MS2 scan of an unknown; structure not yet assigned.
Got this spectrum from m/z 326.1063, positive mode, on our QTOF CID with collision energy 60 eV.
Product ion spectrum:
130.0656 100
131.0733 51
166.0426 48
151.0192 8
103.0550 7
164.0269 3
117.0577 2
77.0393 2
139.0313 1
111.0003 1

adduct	[M+H]+
neutral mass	325.0982
precursor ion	C18H17ClN3O+
fragments	166.0426 C9H9ClN+; 164.0269 C9H7ClN+; 131.0733 C9H9N+; 130.0656 C9H8N+; 103.0550 C8H7+
formula	C18H16ClN3O
rdbe	12
groups	aniline nitrogen; benzene ring; pyrimidine; aryl chloride
smiles	C(c1nc2ccccc2c(=O)n1C)N1CCc2c(Cl)cccc21
